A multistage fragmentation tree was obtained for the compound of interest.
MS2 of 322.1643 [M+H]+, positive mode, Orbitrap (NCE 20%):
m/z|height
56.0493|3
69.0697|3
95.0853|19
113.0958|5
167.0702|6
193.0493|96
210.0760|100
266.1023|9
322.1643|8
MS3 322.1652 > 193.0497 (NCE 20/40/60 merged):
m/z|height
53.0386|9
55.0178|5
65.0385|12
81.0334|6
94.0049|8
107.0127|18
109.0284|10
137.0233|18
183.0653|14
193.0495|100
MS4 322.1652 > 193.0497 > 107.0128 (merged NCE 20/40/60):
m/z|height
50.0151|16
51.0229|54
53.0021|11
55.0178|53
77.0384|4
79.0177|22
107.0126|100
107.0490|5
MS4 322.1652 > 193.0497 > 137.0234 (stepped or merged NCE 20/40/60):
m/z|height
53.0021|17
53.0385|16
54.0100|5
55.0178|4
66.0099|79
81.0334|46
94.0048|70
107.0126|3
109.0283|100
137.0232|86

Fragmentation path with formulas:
C17H24NO5+ -(C7H15NO)-> C10H9O4+ -(C4H6O2)-> C6H3O2+
C17H24NO5+ -(C7H15NO)-> C10H9O4+ -(C3H4O)-> C7H5O3+
Formula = C17H23NO5
Smiles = c1c(C(=O)NC2CCOC(C)(C)C2)cc(OC)c2c1OCCO2
